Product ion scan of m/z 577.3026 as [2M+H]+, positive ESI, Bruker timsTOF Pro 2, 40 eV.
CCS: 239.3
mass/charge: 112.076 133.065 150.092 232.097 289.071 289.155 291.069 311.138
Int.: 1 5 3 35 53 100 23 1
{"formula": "C16H20N2O3", "fragments": "289.155 C16H21N2O3+; 232.097 C13H14NO3+; 150.092 C9H12NO+; 133.065 C9H9O+", "groups": "amide; lactam; benzene ring", "smiles": "CCN1CC(C(=O)NC2COc3ccccc3C2)CC1=O"}
